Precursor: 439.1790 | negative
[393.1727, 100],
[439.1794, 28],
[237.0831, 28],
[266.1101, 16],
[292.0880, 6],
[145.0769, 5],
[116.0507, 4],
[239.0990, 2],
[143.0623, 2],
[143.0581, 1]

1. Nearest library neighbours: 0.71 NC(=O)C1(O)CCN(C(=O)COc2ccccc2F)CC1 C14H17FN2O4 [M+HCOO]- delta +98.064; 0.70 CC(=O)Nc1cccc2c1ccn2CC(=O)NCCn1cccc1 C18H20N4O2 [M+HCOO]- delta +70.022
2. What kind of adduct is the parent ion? [M+HCOO]-
3. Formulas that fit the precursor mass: C22H23FN4O2 (+0.7 ppm), C19H29F3O3S (+4.7 ppm), C27H23FN2 (-9.5 ppm); 99 CHNOPSFCl formulas within 10 ppm
4. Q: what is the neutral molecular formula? C22H23FN4O2
5. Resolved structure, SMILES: O=C(NCc1cn(-c2ccccc2)nc1-c1ccc(F)cc1)NC1CCCOC1
6. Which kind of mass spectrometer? Bruker timsTOF Pro 2
7. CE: stepped 20/40/60 eV
8. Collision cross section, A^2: 213.5
